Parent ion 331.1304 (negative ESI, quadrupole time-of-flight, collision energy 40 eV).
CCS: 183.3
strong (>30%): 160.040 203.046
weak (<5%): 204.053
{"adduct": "[M-H]-", "neutral_mass": "332.1372", "formula": "C17H20N2O5", "smiles": "c1cc(C(=O)NCC(CC)(CC)C(=O)O)cc2c1C(=O)N(C)C2=O"}
